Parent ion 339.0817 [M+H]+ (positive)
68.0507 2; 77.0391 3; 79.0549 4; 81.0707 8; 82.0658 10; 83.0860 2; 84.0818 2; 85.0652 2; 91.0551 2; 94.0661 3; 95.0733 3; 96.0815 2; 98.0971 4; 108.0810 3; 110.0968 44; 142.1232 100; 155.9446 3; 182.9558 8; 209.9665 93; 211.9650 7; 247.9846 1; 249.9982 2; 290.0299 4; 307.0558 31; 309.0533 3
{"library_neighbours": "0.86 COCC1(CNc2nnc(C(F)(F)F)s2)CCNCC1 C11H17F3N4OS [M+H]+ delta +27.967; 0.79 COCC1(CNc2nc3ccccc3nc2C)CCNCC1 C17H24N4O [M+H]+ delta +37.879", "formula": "C14H19BrN4O", "fragments": "209.9665 C7H5BrN3+, 142.1232 C8H16NO+, 110.0968 C7H12N+", "name": "5-bromo-2-({[4-(methoxymethyl)piperidin-4-yl]methyl}amino)pyridine-3-carbonitrile", "smiles": "COCC1(CNc2ncc(Br)cc2C#N)CCNCC1", "instrument": "Bruker timsTOF Pro 2", "collision_energy": "40 eV", "ccs": "177.2"}
